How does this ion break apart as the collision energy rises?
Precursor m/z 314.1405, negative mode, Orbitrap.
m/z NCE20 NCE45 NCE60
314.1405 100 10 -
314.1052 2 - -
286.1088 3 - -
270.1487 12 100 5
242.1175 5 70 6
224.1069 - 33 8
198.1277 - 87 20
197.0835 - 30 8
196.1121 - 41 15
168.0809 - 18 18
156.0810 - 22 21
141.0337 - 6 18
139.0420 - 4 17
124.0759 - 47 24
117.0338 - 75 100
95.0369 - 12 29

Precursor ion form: [M-H]-. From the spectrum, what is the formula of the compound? C18H21NO4. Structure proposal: CCCn1c(C)c(C(=O)OCC)c(O)c(-c2ccccc2)c1=O. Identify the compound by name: ethyl 4-hydroxy-2-methyl-6-oxo-5-phenyl-1-propyl-1,6-dihydro-3-pyridinecarboxylate.
